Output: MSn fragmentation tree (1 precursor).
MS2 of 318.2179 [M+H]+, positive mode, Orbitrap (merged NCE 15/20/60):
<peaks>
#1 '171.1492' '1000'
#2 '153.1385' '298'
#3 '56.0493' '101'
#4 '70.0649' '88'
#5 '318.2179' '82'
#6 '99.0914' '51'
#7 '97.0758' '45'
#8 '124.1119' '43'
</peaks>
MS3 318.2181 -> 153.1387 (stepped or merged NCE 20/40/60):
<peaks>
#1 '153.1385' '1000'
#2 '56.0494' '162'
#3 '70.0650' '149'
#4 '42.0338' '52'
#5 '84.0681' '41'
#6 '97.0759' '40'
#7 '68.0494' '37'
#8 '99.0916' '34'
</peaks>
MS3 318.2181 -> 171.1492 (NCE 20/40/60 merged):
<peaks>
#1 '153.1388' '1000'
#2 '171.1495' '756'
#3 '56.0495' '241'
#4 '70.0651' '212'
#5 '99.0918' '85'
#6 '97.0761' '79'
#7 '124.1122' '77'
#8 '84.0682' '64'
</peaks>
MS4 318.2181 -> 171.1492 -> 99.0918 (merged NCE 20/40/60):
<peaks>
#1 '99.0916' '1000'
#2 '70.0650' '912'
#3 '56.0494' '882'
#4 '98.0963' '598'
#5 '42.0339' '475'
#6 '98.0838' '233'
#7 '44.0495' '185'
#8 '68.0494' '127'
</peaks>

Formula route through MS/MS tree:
C18H28N3O2+ -(C9H11NO2)-> C9H17N2+
C18H28N3O2+ -(C9H9NO)-> C9H19N2O+ -(C4H8O)-> C5H11N2+
1. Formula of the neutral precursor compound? C18H27N3O2
2. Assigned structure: O=C(NCCc1ccccc1)N1CCN(CC(O)C2CC2)CC1
